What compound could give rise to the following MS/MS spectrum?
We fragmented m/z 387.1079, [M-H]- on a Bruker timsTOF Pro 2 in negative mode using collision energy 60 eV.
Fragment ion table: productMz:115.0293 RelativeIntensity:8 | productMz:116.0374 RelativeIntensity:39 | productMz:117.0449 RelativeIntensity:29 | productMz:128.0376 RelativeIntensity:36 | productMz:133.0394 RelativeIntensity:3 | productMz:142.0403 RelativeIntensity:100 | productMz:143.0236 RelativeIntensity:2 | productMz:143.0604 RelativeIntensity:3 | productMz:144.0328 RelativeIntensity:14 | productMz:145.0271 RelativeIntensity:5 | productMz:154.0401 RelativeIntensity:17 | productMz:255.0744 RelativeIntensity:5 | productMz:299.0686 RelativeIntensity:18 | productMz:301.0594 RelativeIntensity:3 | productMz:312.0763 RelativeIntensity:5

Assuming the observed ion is [M-H]-, M is 387.1079 + 1.0073 = 388.1152 Da.
Formula: C19H15F3N4O2, +1.2 ppm, RDBE 13 (one of 158 candidates at 10 ppm).
Annotated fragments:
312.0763 C17H9F3N3-, loss of C2H5NO2
154.0401 C9H4N3-, loss of C10H10F3NO2
145.0271 C7H4F3-, loss of C12H10N4O2
144.0328 C8H4N2O-, loss of C11H10F3N2O
142.0403 C8H4N3-, loss of C11H10F3NO2
128.0376 C8H4N2-, loss of C11H10F3N2O2
117.0449 C7H5N2-, loss of C12H9F3N2O2
116.0374 C7H4N2-, loss of C12H10F3N2O2
115.0293 C7H3N2-, loss of C12H11F3N2O2
Give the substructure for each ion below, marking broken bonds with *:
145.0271 *c1ccc(C(F)(F)F)cc1
144.0328 *C(=O)c1c[nH]c2ncccc12
117.0449 *c1c[nH]c2ncccc12
116.0374 *c1c[nH]c2ncccc12
The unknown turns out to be 4-{1H-pyrrolo[2,3-b]pyridine-3-carbonyl}-3-[4-(trifluoromethyl)phenyl]piperazin-2-one; its formula is C19H15F3N4O2 and its SMILES is O=C1NCCN(C(=O)c2c[nH]c3ncccc23)C1c1ccc(C(F)(F)F)cc1.
